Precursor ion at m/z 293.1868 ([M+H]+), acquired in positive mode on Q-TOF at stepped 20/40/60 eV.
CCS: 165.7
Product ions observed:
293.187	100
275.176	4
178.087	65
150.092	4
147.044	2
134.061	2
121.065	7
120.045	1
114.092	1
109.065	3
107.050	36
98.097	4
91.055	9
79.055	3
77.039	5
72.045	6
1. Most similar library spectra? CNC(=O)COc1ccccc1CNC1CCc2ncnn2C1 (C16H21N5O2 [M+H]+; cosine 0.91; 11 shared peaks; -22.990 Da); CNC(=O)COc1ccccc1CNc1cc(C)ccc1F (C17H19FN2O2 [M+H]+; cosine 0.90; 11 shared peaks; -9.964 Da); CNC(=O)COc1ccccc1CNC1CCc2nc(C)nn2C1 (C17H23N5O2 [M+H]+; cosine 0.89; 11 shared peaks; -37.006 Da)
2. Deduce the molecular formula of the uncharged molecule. C16H24N2O3
3. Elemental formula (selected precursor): C16H25N2O3+
4. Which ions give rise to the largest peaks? 275.176 C16H23N2O2+; 178.087 C10H12NO2+; 121.065 C8H9O+; 107.050 C7H7O+; 98.097 C6H12N+; 91.055 C7H7+; 77.039 C6H5+; 72.045 C3H6NO+
5. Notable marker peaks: 91.055 = benzyl/tropylium; 77.039 = phenyl
6. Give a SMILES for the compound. CNC(=O)COc1ccccc1CN(C)C1CCCC1O
